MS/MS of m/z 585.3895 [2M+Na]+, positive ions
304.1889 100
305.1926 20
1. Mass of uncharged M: 281.1991
2. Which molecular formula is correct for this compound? C16H27NO3
3. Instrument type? Bruker timsTOF Pro 2
4. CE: 20 eV
5. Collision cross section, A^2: 265.8
